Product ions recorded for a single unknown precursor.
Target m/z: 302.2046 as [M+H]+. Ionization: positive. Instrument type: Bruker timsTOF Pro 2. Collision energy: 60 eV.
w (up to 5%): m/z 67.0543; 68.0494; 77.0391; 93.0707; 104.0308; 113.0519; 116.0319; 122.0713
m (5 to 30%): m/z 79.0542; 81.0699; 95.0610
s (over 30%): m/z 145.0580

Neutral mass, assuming [M+H]+: 302.2046 - 1.0073 = 301.1973 Da.
With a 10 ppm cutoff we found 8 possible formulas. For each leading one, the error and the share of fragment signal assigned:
C10H23N9O2 -0.5 ppm, 97%
C12H26F3N3O2 -1.3 ppm, 77%
C15H25F2N3O +2.5 ppm, 100%
Preferred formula C15H25F2N3O -- +2.5 ppm, RDBE 4, strongest fragment support.
Annotated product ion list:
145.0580 C6H7F2N2+, loss of C9H19NO
81.0699 C6H9+, loss of C9H17F2N3O
79.0542 C6H7+, loss of C9H19F2N3O
68.0494 C4H6N+, loss of C11H20F2N2O
Observed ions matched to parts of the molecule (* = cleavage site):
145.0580 *Cc1cn(C)nc1C(F)F
68.0494 *NC(*)C(C)C
The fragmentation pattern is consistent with c1(C(F)F)nn(C)cc1CNC(C(C)C)C1(CO)CCC1, formula C15H25F2N3O.
